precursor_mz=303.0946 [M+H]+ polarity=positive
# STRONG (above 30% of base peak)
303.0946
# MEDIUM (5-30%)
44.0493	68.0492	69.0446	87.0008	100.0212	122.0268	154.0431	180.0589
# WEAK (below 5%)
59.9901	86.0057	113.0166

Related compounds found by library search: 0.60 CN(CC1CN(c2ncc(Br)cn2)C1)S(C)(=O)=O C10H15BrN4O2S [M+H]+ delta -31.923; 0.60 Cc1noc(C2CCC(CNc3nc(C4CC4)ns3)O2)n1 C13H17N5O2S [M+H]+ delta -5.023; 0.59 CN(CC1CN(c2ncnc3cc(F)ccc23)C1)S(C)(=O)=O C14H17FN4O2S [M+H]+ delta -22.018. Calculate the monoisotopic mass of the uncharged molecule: 302.0871. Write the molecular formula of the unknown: C11H18N4O2S2. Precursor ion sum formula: C11H19N4O2S2+. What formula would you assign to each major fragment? 180.0589 C8H10N3S+; 154.0431 C6H8N3S+; 100.0212 C4H6NS+; 68.0492 C4H6N+; 44.0493 C2H6N+. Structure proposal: CN(CC1CN(c2nc(C3CC3)ns2)C1)S(C)(=O)=O. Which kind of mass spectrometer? Orbitrap ID-X, MSn scans merged into one pseudo-MS2. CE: stepped or merged NCE 15/20/40/45/60.
